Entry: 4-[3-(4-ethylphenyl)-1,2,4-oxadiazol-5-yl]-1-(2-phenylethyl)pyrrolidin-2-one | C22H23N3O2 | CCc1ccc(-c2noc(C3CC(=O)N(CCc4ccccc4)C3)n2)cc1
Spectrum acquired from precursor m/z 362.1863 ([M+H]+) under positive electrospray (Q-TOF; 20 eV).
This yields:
dominant: m/z 188.1078 [C12H14NO+], 362.1866 [C22H24N3O2+], 216.1027, 105.0707 [C8H9+], 134.0972 [C9H12N+]
intermediate: m/z 147.0925 [C9H11N2+]
minor: m/z 214.0868 [C13H12NO2+], 229.0979 [C13H13N2O2+]
